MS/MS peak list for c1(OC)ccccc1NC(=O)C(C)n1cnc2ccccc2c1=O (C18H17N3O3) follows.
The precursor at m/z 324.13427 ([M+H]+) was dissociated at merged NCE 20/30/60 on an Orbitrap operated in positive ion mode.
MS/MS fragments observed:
HIGH (> 30 %): 147.05514 [C8H7N2O+]	150.09124 [C9H12NO+]	178.08621 [C10H12NO2+]	324.13391 [C18H18N3O3+] | MID (5–30 %): 105.06961	120.04417 [C7H6NO+]	121.05199 [C7H7NO+]	133.06466 [C9H9O+]	135.08031	161.07088 [C9H9N2O+]	173.07107 [C10H9N2O+]	201.06577 [C11H9N2O2+]
